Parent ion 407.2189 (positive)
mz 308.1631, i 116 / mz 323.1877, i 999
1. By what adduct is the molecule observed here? [M+H]+
2. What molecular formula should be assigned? C22H26N6O2
3. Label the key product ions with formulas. 323.1877 C19H23N4O+
4. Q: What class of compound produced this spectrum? Organoheterocyclic compounds / Azoles
5. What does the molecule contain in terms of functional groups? methoxy, benzene ring, pyrazole, pyrimidine
6. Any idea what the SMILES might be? n12nc(C)c(-c3ccc(OC)cc3C)c1nc(C)cc2NC(CC)c1nc(C)no1
7. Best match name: Verucerfont
8. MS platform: Orbitrap ID-X
9. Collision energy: 45% (normalized)
